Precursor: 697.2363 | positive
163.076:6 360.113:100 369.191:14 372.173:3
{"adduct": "[2M+Na]+", "formula": "C16H17F2N3O3", "groups": "ester; amide; methoxy; benzene ring; pyrazole; aryl fluoride", "smiles": "COC(=O)CCN(Cc1ccc(F)c(F)c1)C(=O)c1cc(C)n[nH]1", "instrument": "Bruker timsTOF Pro 2", "collision_energy": "40 eV", "ccs": "250.6"}
